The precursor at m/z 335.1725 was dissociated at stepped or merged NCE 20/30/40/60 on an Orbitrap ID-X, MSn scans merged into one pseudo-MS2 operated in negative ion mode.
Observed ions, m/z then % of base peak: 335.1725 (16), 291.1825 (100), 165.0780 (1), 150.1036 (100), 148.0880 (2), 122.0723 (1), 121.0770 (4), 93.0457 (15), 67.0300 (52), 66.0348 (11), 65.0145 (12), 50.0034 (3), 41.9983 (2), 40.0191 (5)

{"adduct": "[M-H]-", "neutral_mass": "336.1798", "precursor_ion": "C16H23N4O4-", "fragments": "291.1825 C15H23N4O2-; 150.1036 C8H12N3-; 67.0300 C3H3N2-", "neutral_losses": "CO2 (carbon dioxide) to 291.1825", "formula": "C16H24N4O4", "rdbe": "7", "groups": "carboxylic acid, urea, piperidine, morpholine, pyrazole", "smiles": "CC1CN(C(=O)N2CCC(n3ccc(C(=O)O)n3)CC2)CC(C)O1"}
